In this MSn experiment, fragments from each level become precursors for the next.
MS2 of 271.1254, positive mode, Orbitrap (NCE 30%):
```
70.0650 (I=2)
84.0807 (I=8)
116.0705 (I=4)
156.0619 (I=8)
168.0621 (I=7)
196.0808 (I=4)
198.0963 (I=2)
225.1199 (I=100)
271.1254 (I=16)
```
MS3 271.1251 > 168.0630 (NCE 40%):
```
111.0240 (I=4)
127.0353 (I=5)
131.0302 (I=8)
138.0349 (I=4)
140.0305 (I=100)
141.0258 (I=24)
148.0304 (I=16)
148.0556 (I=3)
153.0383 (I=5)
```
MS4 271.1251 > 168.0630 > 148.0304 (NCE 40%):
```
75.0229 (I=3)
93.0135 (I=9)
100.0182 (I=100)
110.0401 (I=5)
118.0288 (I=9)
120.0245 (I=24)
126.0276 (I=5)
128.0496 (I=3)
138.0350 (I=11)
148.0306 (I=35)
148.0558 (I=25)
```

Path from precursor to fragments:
C13H17F2N2O2+ -(C4H9NO2)-> C9H8F2N+
{"adduct": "[M+H]+", "formula": "C13H16F2N2O2", "smiles": "CC(C(=O)O)N1CCN(c2cc(F)ccc2F)CC1", "name": "2-[4-(2,5-difluorophenyl)piperazin-1-yl]propanoic acid"}
